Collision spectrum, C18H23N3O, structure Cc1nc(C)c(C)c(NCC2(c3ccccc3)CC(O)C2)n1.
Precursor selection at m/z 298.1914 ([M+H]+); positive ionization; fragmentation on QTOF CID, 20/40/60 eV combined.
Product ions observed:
m/z 91.0546: 11
m/z 97.0763: 6
m/z 115.0546: 12
m/z 117.0701: 6
m/z 122.0835: 4
m/z 128.0625: 14
m/z 137.1055: 5
m/z 138.1031: 35
m/z 157.0890: 4
m/z 213.1391: 8
m/z 254.1659: 33
m/z 298.1922: 100
CCS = 175.2
